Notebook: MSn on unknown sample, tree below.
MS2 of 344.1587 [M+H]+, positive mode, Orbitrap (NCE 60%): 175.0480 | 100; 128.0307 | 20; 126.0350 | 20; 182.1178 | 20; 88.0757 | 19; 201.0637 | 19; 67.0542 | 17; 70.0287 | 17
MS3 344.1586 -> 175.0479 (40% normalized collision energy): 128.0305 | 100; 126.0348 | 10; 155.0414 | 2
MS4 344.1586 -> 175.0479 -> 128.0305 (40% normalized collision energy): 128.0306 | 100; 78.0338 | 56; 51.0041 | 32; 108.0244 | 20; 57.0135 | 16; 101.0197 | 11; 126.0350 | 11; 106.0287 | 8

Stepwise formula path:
C16H21F3N3O2+ -(C9H15NO2)-> C7H6F3N2+ -(CH2FN)-> C6H4F2N+
Give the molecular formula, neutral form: C16H20F3N3O2
Suggested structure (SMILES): O=C(C1CCN(c2ncccc2C(F)(F)F)CC1)N1CCOCC1
